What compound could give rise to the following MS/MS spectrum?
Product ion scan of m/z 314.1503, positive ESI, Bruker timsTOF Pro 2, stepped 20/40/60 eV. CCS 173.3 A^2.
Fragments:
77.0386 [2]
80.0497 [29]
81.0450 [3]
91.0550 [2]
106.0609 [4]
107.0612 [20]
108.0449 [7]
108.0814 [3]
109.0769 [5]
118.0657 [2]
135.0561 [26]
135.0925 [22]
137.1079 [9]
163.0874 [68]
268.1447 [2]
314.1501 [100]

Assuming [M+H]+, what neutral mass results? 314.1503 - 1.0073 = 313.1430 Da.
Of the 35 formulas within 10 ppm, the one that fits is C17H19N3O3 (+1.2 ppm, RDBE 10).
Interpreting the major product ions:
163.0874 C9H11N2O+, loss of C8H9NO2
137.1079 C8H13N2+, loss of C9H7NO3
135.0925 C8H11N2+, loss of C9H9NO3
135.0561 C7H7N2O+, loss of C10H13NO2
109.0769 C6H9N2+, loss of C11H11NO3
108.0449 C6H6NO+, loss of C11H14N2O2
107.0612 C6H7N2+, loss of C11H13NO3
80.0497 C5H6N+, loss of C12H14N2O3
Each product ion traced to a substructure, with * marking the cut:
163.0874 *C(=O)c1cn(CC)nc1C1CC1
137.1079 *c1cn(CC)nc1C1CC1
135.0925 *c1cn(CC)nc1C1CC1
135.0561 *C(=O)c1cn(*)nc1C1CC1
Hence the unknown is CCn1cc(C(=O)Nc2ccc(CC(=O)O)cc2)c(C2CC2)n1, corresponding to C17H19N3O3.
